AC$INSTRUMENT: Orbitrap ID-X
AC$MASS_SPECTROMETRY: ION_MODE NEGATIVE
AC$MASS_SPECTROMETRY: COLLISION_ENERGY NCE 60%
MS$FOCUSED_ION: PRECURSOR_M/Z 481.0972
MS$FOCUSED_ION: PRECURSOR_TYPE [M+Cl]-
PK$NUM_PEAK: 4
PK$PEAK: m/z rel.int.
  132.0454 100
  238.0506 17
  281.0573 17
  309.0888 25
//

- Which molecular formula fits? C25H19FN2O5
- Annotate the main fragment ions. 281.0573 C15H9N2O4-, 238.0506 C14H8NO3-, 132.0454 C8H6NO-
- Structure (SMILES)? C(=O)(Nc1ccc2c(c1)OCCO2)c1oc2ccccc2c1NC(=O)Cc1ccc(F)cc1
